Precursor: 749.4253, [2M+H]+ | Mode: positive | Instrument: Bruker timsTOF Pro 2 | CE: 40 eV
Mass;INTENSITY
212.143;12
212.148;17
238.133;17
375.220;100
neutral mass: 374.2107
formula: C23H26N4O
rdbe: 13
smiles: CCN(Cc1ccccc1)c1ccc(C(=O)NC2CCc3[nH]ncc3C2)cc1
name: 4-[benzyl(ethyl)amino]-N-(4,5,6,7-tetrahydro-1H-indazol-5-yl)benzamide
